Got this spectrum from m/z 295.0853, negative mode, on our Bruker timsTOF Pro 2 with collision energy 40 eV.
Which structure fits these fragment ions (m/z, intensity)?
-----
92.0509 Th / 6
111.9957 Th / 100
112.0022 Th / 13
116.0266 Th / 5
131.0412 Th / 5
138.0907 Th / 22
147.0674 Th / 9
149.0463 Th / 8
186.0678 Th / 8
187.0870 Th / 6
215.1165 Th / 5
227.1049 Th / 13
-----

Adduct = [M-H]-
Formula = C14H17ClN2O3
Smiles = O=C(O)CCC1CCCCN1C(=O)c1ccncc1Cl
